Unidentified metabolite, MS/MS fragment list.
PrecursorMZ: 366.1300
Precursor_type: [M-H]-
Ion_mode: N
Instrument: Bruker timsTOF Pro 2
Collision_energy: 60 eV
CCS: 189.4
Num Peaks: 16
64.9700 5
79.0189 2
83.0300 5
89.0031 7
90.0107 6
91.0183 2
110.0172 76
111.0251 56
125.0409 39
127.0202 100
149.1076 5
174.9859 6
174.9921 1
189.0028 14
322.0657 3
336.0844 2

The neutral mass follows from [M-H]- as 366.1300 + 1.0073 = 367.1373 Da.
Mass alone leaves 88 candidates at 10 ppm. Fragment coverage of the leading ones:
C17H20ClF2N5 -0.7 ppm, 98%
C17H22FN3O3S +1.9 ppm, 99%
C17H25N3O2S2 -4.2 ppm, 99%
NOTE: C17H22FN3O3S and C17H25N3O2S2 tie on coverage -> reporting C17H22FN3O3S (+1.9 ppm, RDBE 8)
My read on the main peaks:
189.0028 C7H6FO3S-, loss of C10H15N3
125.0409 C7H6FO-, loss of C10H15N3O2S
111.0251 C6H4FO-, loss of C11H17N3O2S
89.0031 C6HO-, loss of C11H20FN3O2S
64.9700 HO2S-, loss of C17H20FN3O
For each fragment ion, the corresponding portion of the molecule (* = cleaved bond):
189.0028 *S(=O)(=O)c1ccc(F)c(OC)c1
125.0409 *c1ccc(F)c(OC)c1
111.0251 *Oc1cc(*)ccc1F
These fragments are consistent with N-{[6-(diethylamino)pyridin-3-yl]methyl}-4-fluoro-3-methoxybenzene-1-sulfonamide, C17H22FN3O3S (CCN(CC)c1ccc(CNS(=O)(=O)c2ccc(F)c(OC)c2)cn1).
